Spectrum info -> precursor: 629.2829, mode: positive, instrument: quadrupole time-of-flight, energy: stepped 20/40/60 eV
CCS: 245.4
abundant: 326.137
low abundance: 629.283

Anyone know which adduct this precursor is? [2M+Na]+. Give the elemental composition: C17H21NO4.
